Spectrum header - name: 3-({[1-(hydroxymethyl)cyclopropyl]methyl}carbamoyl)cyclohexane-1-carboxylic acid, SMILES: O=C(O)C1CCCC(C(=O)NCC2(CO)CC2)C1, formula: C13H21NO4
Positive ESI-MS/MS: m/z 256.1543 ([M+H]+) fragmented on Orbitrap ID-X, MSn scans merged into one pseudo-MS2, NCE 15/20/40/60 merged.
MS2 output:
> 55.0542 2
> 67.0541 17
> 79.0541 9
> 81.0697 97
> 84.0807 38
> 108.0807 8
> 109.0647 7
> 127.0753 9
> 154.0861 13
> 155.0702 8
> 192.1382 3
> 220.1333 37
> 238.1438 100
> 256.1543 21
